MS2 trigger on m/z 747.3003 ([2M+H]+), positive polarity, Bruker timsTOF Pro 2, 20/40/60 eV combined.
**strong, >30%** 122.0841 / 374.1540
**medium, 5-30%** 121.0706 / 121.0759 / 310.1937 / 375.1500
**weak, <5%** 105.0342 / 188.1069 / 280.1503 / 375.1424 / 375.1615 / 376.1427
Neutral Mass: 373.1460
Formula: C19H23N3O3S
Fragments: 188.1069 C12H14NO+, 122.0841 C7H10N2+, 121.0759 C7H9N2+, 105.0342 C7H5O+
Smiles: C1CCC(S(=O)(=O)N(C)Cc2ccncc2)CN1C(=O)c1ccccc1
